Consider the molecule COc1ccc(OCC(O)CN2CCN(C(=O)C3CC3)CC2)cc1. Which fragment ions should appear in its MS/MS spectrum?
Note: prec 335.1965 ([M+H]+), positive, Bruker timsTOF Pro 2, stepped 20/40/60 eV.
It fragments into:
69.033	5
70.065	3
82.065	2
84.068	2
99.092	16
110.060	2
112.076	4
125.108	6
127.123	2
135.081	3
138.092	9
143.118	4
163.076	6
167.118	6
211.145	2
224.129	2
249.160	3
267.171	21
292.154	11
335.197	100
